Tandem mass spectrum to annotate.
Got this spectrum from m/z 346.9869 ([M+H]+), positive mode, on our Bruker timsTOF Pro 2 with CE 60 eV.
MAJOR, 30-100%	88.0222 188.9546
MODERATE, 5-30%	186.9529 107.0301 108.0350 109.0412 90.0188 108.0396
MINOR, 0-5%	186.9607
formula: C12H12BrFN2O2S
smiles: O=C(CN1CSCC1=O)NCc1cc(F)ccc1Br
